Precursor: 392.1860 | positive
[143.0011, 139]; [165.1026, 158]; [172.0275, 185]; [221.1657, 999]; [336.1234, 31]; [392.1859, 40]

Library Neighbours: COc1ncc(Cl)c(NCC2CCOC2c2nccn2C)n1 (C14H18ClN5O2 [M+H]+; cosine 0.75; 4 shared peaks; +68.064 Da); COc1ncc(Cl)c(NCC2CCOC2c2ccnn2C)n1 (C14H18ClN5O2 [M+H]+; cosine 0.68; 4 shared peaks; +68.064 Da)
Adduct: [M+H]+
Formula: C19H26ClN5O2
Smiles: Cn1cc(Cl)c(C(=O)N2CC3(CCOCC3)C2c2cnn(C(C)(C)C)c2)n1
Instrument: Bruker timsTOF Pro 2
Collision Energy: 20 eV
Ccs: 198.2
